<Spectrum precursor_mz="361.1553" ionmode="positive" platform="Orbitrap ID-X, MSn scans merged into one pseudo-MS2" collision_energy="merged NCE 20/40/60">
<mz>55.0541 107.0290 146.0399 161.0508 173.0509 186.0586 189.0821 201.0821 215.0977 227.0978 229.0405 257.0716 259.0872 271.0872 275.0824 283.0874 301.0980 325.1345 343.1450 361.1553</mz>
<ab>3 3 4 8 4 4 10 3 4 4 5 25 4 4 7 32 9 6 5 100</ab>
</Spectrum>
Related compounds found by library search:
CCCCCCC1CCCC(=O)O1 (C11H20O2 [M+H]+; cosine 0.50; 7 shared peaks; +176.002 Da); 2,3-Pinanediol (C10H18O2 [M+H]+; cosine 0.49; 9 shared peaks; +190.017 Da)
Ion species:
[M+H]+
Possible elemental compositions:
C19H21FN2O4 (-1.4 ppm), C10H23F2N6O4P (-1.7 ppm), C20H25O4P (-2.8 ppm), C12H18F6N6 (-4.7 ppm); 43 CHNOPSFCl formulas within 5 ppm
Which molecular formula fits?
C19H21FN2O4
Identify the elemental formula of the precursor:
C19H22FN2O4+
Molecule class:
Organoheterocyclic compounds > Quinolines and derivatives > Quinoline carboxylic acids
What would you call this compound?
nadifloxacin
Best-matching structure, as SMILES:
CC1CCc2c(N3CCC(O)CC3)c(F)cc3c(=O)c(C(=O)O)cn1c23
